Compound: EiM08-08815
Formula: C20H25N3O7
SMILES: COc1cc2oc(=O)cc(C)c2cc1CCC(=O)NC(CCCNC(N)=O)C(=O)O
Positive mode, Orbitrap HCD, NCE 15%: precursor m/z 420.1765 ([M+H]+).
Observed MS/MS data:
S (above 30% of base peak)	403.1501 [C20H23N2O7+]
M (5-30%)	203.0702 [C12H11O3+]	245.0806 [C14H13O4+]	420.1767 [C20H26N3O7+]
W (below 5%)	115.0864 [C5H11N2O+]	159.0762 [C6H11N2O3+]	176.1030 [C6H14N3O3+]	359.1597 [C19H23N2O5+]	377.1704 [C19H25N2O6+]
